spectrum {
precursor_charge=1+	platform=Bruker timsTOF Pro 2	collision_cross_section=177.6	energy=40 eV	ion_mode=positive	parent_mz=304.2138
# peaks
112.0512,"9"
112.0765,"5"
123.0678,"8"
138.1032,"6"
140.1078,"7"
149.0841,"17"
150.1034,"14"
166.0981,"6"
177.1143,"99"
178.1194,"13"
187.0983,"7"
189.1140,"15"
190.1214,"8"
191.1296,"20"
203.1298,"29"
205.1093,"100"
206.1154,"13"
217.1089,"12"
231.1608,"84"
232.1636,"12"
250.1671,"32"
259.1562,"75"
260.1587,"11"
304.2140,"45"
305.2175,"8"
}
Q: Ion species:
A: [M+H]+
Q: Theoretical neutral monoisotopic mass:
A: 303.2059
Q: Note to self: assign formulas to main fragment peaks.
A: 259.1562 C14H19N4O+, 250.1671 C12H20N5O+, 231.1608 C13H19N4+, 205.1093 C10H13N4O+, 203.1298 C11H15N4+, 191.1296 C10H15N4+, 177.1143 C9H13N4+, 149.0841 C7H9N4+
Q: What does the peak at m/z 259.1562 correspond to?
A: C14H19N4O+
Q: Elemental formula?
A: C16H25N5O
Q: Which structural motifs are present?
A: amide; piperidine; pyrimidine
Q: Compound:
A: 1-{6-[(cyclopropylmethyl)amino]pyrimidin-4-yl}-N,N-dimethylpiperidine-3-carboxamide
Q: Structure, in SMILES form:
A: CN(C)C(=O)C1CCCN(c2cc(NCC3CC3)ncn2)C1
